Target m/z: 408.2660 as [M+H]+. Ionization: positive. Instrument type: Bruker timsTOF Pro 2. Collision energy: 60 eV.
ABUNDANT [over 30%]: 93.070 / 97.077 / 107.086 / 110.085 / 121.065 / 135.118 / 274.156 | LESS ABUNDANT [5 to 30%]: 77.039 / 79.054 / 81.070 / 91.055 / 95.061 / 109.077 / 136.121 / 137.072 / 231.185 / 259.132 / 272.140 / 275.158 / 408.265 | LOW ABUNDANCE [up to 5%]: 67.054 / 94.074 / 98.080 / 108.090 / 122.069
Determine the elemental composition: C25H33N3O2. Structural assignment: COc1cccc(CN(C(=O)Cn2cc(C)nc2C)C23CC4CC(CC(C4)C2)C3)c1.
